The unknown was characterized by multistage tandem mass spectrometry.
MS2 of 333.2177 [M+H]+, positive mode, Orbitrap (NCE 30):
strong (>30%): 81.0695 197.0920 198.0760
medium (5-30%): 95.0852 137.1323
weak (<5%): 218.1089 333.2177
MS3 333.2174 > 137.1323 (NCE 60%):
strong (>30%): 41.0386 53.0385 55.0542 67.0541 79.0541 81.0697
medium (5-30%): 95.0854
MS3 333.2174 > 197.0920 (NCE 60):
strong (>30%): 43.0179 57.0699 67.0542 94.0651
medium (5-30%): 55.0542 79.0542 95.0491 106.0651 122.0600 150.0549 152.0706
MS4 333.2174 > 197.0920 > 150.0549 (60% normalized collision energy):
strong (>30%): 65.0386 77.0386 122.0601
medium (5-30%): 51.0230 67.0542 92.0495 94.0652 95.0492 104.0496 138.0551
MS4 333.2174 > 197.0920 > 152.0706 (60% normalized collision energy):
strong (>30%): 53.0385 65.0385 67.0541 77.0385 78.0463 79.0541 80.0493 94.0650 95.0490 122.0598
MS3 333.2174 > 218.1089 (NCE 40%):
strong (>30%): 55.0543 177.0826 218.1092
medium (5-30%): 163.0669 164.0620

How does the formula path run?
C19H29N2O3+ -(C9H12N2O3)-> C10H17+
C19H29N2O3+ -(C10H16)-> C9H13N2O3+ -(CH5NO)-> C8H8NO2+
C19H29N2O3+ -(C10H16)-> C9H13N2O3+ -(CH3NO)-> C8H10NO2+
1. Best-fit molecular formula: C19H28N2O3
2. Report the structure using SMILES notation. O=C(NC1CCC2CCCCC2C1)c1coc(C2CCOCC2)n1
